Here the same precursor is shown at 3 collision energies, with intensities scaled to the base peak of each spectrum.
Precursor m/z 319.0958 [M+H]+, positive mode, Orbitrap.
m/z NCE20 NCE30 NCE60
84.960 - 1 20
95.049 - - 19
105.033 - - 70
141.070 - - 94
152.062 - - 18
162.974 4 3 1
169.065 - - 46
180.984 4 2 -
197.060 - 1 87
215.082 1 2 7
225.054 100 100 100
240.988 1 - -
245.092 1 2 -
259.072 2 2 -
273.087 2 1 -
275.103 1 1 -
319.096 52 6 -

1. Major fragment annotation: 225.054 C14H9O3+, 197.060 C13H9O2+, 169.065 C12H9O+, 152.062 C12H8+, 105.033 C7H5O+, 95.049 C6H7O+
2. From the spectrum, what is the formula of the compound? C20H14O4
3. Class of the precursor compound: Benzofuranones
4. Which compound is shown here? phenolphthalein
5. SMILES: O=C1OC(c2ccc(O)cc2)(c2ccc(O)cc2)c2ccccc21
